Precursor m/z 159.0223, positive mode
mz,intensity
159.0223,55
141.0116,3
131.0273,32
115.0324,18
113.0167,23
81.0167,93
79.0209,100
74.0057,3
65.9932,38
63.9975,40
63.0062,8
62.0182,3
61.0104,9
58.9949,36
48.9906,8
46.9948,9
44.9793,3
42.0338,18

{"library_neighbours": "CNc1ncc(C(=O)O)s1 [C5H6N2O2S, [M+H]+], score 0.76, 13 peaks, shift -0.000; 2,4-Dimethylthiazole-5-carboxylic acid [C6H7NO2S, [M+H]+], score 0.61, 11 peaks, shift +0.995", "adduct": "[M+H]+", "neutral_mass": "158.0150", "candidate_formulas": "C5H6N2O2S (+0.2 ppm), C4H8ClFO3 (+2.7 ppm), C3H8FO4P (+3.8 ppm)", "formula": "C5H6N2O2S", "groups": "carboxylic acid", "smiles": "Cc1nnc(CC(=O)O)s1", "instrument": "Orbitrap ID-X, MSn scans merged into one pseudo-MS2", "collision_energy": "merged NCE 20/30/40/60"}
